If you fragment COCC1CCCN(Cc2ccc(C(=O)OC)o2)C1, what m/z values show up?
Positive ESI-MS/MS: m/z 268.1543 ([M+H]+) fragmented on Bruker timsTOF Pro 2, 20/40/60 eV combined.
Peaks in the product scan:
strong (>30%): 111.045 [C6H7O2+] 139.040 [C7H7O3+] 268.154 [C14H22NO4+]
medium (5-30%): 79.018 [C5H3O+] 83.049 [C5H7O+]
weak (<5%): 68.026 [C4H4O+] 96.081 [C6H10N+] 128.108 [C7H14NO+]
CCS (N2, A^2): 164.7
